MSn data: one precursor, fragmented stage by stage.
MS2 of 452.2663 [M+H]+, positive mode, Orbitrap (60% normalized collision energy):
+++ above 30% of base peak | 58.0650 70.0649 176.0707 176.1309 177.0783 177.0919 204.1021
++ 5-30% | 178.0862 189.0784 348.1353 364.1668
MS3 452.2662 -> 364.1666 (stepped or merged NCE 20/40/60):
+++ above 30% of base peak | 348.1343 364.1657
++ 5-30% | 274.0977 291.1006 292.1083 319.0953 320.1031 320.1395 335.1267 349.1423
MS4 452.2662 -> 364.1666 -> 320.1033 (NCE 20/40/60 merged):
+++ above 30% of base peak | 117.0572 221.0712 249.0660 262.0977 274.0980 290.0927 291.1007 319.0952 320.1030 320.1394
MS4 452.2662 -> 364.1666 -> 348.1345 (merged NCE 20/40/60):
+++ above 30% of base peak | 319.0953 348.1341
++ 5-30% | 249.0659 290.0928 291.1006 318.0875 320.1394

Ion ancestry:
C25H34N5O3+ -(C4H12N2)-> C21H22N3O3+ -(C3H8)-> C18H14N3O3+
C25H34N5O3+ -(C4H12N2)-> C21H22N3O3+ -(CH4)-> C20H18N3O3+
Formula	C25H33N5O3
Smiles	CNC(=O)N1N=C(c2ccc(N3CCN(C)CC3)cc2)c2cc(OC)c(OC)cc2CC1C
Name	(rac)-BAY1238097
